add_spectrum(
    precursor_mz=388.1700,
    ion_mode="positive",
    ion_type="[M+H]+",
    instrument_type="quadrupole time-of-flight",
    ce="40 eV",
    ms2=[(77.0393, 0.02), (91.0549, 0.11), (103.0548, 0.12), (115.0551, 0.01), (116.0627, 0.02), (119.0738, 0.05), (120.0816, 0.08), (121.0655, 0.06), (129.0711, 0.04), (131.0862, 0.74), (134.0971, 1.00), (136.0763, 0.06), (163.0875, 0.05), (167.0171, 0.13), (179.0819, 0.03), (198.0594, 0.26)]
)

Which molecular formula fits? C20H25N3O3S. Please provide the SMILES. CNS(=O)(=O)c1ccc(C(C)NC(=O)NC2(C)Cc3ccccc3C2)cc1.
